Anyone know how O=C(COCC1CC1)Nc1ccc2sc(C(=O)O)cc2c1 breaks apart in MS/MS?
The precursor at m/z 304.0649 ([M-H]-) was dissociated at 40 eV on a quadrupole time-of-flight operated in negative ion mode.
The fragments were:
m/z=147.014, height=100, assignment=C8H5NS-
m/z=148.022, height=79, assignment=C8H6NS-
m/z=174.005, height=6
m/z=176.018, height=7, assignment=C9H6NOS-
m/z=260.075, height=57, assignment=C14H14NO2S-
CCS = 266.1
